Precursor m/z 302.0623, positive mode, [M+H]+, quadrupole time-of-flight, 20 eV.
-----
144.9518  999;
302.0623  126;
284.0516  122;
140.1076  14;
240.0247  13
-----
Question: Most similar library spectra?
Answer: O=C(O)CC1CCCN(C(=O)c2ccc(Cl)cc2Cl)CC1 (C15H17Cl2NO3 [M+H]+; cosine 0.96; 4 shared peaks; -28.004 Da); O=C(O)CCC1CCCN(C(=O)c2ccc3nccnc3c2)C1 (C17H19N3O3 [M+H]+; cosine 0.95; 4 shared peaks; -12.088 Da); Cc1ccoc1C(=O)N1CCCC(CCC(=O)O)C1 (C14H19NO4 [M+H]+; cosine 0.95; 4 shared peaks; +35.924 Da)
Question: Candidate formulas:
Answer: C11H12F5NOS (-3.2 ppm), C13H16ClNO3S (+3.6 ppm), C8H17Cl2N5OS (+6.4 ppm), C10H12ClN5O4 (-9.2 ppm); 52 CHNOPSFCl formulas within 10 ppm
Question: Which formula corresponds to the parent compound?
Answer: C13H16ClNO3S
Question: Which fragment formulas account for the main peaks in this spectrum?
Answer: 284.0516 C13H15ClNO2S+, 144.9518 C5H2ClOS+
Question: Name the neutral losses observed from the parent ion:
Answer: H2O (water) to 284.0516
Question: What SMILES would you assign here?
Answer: O=C(O)CCC1CCCN(C(=O)c2ccc(Cl)s2)C1
